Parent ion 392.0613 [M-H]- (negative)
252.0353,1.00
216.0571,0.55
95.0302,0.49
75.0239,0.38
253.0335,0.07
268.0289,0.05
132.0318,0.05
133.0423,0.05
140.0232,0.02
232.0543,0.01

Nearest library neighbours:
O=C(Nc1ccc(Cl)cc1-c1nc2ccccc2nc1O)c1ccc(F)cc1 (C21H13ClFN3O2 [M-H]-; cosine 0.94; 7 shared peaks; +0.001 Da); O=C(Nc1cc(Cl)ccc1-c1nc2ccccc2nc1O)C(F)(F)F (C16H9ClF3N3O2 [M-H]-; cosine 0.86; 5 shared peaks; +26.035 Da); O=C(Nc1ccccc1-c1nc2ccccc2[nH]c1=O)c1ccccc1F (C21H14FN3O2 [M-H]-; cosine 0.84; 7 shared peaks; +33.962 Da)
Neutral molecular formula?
C21H13ClFN3O2
Can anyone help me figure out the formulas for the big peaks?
216.0571 C14H6N3-, 95.0302 C6H4F-, 75.0239 C6H3-
SMILES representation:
O=C(Nc1cc(Cl)ccc1-c1nc2ccccc2[nH]c1=O)c1ccc(F)cc1
Instrument:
Bruker timsTOF Pro 2
Collision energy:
60 eV
CCS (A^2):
191.1
